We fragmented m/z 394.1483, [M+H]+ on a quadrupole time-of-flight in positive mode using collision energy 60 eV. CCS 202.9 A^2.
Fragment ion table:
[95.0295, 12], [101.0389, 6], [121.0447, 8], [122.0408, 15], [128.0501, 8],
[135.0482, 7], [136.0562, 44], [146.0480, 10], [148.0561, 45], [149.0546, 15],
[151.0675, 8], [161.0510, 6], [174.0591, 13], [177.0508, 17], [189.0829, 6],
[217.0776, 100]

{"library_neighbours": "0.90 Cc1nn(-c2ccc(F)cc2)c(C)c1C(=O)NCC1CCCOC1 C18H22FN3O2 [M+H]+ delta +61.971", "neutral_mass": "393.1401", "formula": "C21H17F2N5O", "precursor_ion": "C21H18F2N5O+", "groups": "amide, benzene ring, pyrazole, aryl fluoride", "smiles": "Cc1nn(-c2ccc(F)cc2)c(C)c1C(=O)Nc1cnn(-c2ccccc2F)c1", "name": "1-(4-fluorophenyl)-N-[1-(2-fluorophenyl)-1H-pyrazol-4-yl]-3,5-dimethyl-1H-pyrazole-4-carboxamide"}
